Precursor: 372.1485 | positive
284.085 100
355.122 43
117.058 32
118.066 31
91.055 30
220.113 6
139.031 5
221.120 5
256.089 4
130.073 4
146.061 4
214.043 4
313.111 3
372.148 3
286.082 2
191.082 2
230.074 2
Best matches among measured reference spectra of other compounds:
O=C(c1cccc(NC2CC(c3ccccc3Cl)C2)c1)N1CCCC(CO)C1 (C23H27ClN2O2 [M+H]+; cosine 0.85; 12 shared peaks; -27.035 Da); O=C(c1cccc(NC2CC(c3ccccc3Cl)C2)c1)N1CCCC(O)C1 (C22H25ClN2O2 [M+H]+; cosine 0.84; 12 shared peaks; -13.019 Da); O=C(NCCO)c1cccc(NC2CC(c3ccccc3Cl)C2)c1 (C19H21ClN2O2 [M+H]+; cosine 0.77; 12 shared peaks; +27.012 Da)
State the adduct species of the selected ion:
[M+H]+
Molecular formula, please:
C20H22ClN3O2
Note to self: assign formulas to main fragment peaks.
355.122 C20H20ClN2O2+, 284.085 C17H15ClNO+, 221.120 C16H15N+, 220.113 C16H14N+, 139.031 C8H8Cl+, 118.066 C8H8N+, 117.058 C8H7N+, 91.055 C7H7+
List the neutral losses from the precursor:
H3N (ammonia) to 355.122
Functional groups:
amide; aniline nitrogen; benzene ring; aryl chloride
Deduced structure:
NC(=O)CCNC(=O)c1cccc(NC2CC(c3ccccc3Cl)C2)c1
Which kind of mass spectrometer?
Bruker timsTOF Pro 2
Energy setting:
stepped 20/40/60 eV
CCS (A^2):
201.1
